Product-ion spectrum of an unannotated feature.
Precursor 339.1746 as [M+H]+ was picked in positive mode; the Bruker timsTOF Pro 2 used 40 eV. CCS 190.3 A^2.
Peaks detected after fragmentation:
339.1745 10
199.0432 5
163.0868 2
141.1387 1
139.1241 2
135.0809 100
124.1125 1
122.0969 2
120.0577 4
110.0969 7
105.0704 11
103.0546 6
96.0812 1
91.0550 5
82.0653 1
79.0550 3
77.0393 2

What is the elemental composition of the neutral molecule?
C17H26N2O3S
Proposed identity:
8-(2-methoxy-3,5-dimethylbenzenesulfonyl)-2,8-diazaspiro[4.5]decane
Annotation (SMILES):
COc1c(C)cc(C)cc1S(=O)(=O)N1CCC2(CCNC2)CC1
